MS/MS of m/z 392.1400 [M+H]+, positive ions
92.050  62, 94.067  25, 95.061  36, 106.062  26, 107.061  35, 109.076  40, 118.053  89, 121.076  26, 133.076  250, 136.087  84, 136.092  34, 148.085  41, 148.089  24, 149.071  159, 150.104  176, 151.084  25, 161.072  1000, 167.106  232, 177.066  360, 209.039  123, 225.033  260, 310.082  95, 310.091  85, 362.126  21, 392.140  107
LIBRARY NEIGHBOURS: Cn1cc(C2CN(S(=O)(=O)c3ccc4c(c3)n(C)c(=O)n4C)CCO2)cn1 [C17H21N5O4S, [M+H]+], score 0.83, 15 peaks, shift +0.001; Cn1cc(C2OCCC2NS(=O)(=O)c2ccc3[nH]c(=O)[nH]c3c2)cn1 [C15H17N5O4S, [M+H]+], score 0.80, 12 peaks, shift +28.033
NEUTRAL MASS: 391.1314
FORMULA: C17H21N5O4S
GROUPS: sulfonamide, benzene ring, imidazole, pyrazole
SMILES: Cn1cc(C2OCCC2NS(=O)(=O)c2ccc3c(c2)n(C)c(=O)n3C)cn1
INSTRUMENT: Bruker timsTOF Pro 2
COLLISION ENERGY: stepped 20/40/60 eV
CCS: 199.0
